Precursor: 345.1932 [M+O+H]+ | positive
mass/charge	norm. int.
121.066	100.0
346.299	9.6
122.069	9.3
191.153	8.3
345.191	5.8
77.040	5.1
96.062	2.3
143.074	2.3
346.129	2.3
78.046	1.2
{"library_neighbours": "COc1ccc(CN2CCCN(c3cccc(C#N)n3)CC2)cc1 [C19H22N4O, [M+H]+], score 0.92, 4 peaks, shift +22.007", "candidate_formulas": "C18H24N4O2 (+3.3 ppm), C15H28N4O2S (-7.0 ppm), C17H28O6 (+7.4 ppm); 28 CHNOPSFCl formulas within 10 ppm", "formula": "C18H24N4O2", "precursor_ion": "C18H25N4O3+", "fragments": "191.153 C12H19N2+; 121.066 C8H9O+; 77.040 C6H5+", "diagnostic_ions": "121.066 = methoxybenzyl; 77.040 = phenyl", "smiles": "C1CN(c2nnc(C3CC3)o2)CCCN1Cc1ccc(OC)cc1", "name": "1-(5-cyclopropyl-1,3,4-oxadiazol-2-yl)-4-[(4-methoxyphenyl)methyl]-1,4-diazepane", "instrument": "Bruker timsTOF Pro 2", "collision_energy": "20/40/60 eV combined", "ccs": "262.6"}
